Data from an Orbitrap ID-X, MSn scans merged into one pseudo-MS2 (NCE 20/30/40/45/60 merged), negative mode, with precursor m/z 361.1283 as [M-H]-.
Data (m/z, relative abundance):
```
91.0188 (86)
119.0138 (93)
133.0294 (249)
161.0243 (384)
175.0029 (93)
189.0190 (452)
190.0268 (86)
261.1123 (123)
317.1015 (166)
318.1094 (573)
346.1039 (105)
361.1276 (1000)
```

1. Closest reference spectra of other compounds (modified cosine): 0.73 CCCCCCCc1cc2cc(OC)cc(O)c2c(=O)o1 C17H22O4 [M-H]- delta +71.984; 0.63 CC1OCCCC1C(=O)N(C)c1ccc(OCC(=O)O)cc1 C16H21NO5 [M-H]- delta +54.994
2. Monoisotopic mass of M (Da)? 362.1366
3. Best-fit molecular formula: C19H22O7
4. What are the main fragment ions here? 346.1039 C18H18O7-, 318.1094 C17H18O6-, 317.1015 C17H17O6-, 261.1123 C15H17O4-, 190.0268 C10H6O4-, 189.0190 C10H5O4-
5. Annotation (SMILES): CCCCCCOC(=O)c1cc(=O)c(O)c2c(O)c(O)c(OC)cc2c1
6. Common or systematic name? CU-CPT22
